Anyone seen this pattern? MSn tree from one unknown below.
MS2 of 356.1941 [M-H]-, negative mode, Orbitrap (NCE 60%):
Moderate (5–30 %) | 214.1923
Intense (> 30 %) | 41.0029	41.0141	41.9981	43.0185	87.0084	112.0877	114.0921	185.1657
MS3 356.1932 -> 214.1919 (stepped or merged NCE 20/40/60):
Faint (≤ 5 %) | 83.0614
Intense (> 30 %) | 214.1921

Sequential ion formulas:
C15H26N5O5- -(C4H2N2O4)-> C11H24N3O-
FORMULA	C15H27N5O5
CLASS	Oxirane carboxylic acids and derivatives
SMILES	CC(C)CC(NC(=O)C1OC1C(=O)O)C(=O)NCCCCN=C(N)N
NAME	(2S,3S)-3-[[(2S)-1-(4-carbamimidamidobutylamino)-4-methyl-1-oxopentan-2-yl]carbamoyl]oxirane-2-carboxylic acid
